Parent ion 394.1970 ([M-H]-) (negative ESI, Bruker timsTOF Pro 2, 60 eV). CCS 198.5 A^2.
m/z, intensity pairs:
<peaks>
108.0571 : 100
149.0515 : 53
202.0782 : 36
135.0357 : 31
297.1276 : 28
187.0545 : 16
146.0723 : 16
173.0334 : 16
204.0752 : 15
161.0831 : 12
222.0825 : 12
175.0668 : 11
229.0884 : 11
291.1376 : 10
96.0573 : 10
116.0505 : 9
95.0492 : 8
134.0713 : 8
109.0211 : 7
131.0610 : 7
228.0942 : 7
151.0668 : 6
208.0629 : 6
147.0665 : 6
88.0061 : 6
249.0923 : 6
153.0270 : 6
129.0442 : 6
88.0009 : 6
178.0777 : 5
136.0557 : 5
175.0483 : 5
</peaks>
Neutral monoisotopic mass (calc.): 395.2045
Assign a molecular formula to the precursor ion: C18H23F3N7-
Determine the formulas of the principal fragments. 297.1276 C15H14FN6-, 202.0782 C11H9FN3-, 149.0515 C8H6FN2-, 146.0723 C8H8N3-, 108.0571 C5H6N3-
Fragment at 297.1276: C15H14FN6-
If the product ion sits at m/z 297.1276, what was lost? C3H9F2N
What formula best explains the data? C18H24F3N7
Determine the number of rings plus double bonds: 9
Which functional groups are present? tertiary amine, aniline nitrogen, pyrrolidine, trifluoromethyl
Output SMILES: Cc1nnc(C2CN(C)CC23CN(c2nnc(C(C)C)cc2C(F)(F)F)C3)[nH]1
